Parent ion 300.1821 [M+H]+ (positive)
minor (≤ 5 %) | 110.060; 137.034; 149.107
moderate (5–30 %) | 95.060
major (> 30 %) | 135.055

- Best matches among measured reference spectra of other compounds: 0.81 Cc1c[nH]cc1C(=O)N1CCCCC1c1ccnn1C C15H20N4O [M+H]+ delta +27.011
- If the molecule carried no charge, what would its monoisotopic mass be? 299.1746
- Empirical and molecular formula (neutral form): C16H21N5O
- Identify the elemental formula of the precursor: C16H22N5O+
- Formula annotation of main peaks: 135.055 C7H7N2O+, 95.060 C5H7N2+
- Neutral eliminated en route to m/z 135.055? C9H15N3
- Substructures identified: urea; pyridine; pyrrolidine; pyrazole
- Which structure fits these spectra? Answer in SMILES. Cc1cc(NC(=O)N2CCC(Cc3cnn(C)c3)C2)ccn1
- MS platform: Orbitrap ID-X
- Energy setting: NCE 60
